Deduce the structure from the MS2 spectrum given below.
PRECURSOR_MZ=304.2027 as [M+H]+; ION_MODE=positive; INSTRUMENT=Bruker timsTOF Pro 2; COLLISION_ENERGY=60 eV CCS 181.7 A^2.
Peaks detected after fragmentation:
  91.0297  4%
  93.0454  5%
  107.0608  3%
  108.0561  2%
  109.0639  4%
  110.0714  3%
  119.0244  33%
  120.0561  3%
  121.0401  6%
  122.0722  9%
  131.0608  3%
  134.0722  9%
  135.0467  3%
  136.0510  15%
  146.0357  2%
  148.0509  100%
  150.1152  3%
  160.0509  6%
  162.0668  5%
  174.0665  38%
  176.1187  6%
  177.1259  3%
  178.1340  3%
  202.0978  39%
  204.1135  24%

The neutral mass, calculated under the [M+H]+ assumption, is 304.2027 - 1.0073 = 303.1954 Da.
Of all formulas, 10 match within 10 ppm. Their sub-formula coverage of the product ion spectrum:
C10H25N9S +0.2 ppm, 10%
C17H25N3O2 +2.5 ppm, 98%
C10H22FN9O +7.5 ppm, 30%
C12H23F2N7 -9.5 ppm, 11%
Most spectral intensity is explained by C17H25N3O2; it sits at +2.5 ppm with RDBE 7.
The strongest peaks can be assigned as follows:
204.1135 C11H14N3O+, loss of C6H12O
202.0978 C11H12N3O+, loss of C6H14O
174.0665 C9H8N3O+, loss of C8H18O
160.0509 C8H6N3O+, loss of C9H20O
148.0509 C7H6N3O+, loss of C10H20O
136.0510 C6H6N3O+, loss of C11H20O
134.0722 C7H8N3+, loss of C10H18O2
122.0722 C6H8N3+, loss of C11H18O2
119.0244 C6H3N2O+, loss of C11H23NO
It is rac-(2R,3S)-2-ethyl-N-[6-(piperidin-1-yl)pyridin-3-yl]oxolane-3-carboxamide, C17H25N3O2; SMILES string CCC1OCCC1C(=O)Nc1ccc(N2CCCCC2)nc1.
